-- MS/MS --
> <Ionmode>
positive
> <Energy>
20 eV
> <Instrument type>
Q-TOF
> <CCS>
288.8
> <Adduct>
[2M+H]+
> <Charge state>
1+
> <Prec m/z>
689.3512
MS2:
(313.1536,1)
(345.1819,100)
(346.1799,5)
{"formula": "C19H24N2O4", "precursor_ion": "C38H49N4O8+", "fragments": "345.1819 C19H25N2O4+", "smiles": "COC(=O)CC1(CC(=O)Nc2cccc3c2CN(C)C3=O)CCCC1"}
